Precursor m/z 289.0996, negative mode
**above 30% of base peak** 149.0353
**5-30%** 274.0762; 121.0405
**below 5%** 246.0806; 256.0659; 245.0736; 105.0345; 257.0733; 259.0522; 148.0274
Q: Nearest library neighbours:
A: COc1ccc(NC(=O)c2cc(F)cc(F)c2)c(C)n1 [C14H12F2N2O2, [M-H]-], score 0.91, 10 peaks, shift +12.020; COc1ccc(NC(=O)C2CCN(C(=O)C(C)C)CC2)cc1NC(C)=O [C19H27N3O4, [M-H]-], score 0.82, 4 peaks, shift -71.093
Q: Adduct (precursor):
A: [M-H]-
Q: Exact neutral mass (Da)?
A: 290.1067
Q: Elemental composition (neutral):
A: C15H15FN2O3
Q: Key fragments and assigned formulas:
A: 274.0762 C14H11FN2O3-; 256.0659 C14H9FN2O2-; 246.0806 C13H11FN2O2-; 149.0353 C7H5N2O2-; 121.0405 C6H5N2O-
Q: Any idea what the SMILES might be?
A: COc1ccc(NC(=O)c2ccc(CO)c(F)c2)c(C)n1
Q: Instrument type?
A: Bruker timsTOF Pro 2
Q: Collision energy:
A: 40 eV
Q: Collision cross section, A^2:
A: 169.6
